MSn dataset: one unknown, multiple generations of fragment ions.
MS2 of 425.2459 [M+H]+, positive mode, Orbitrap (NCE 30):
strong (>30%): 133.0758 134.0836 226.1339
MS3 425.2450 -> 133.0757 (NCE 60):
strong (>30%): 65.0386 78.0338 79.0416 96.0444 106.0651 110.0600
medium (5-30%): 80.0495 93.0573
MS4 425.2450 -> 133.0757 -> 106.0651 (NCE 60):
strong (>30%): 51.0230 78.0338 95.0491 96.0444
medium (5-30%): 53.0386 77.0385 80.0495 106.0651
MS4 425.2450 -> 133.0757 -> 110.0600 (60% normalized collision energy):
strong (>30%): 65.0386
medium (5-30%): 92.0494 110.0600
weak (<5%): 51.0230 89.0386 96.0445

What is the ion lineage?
C26H29N6+ -(C18H20N4)-> C8H9N2+ -(CHN)-> C7H8N+
Question: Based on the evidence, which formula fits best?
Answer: C26H28N6
Question: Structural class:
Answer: Organoheterocyclic compounds > Pyridines and derivatives > 2-pyridylmethylamines
Question: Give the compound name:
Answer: TPEN
Question: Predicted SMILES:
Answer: c1ccnc(CN(CCN(Cc2ccccn2)Cc2ccccn2)Cc2ccccn2)c1
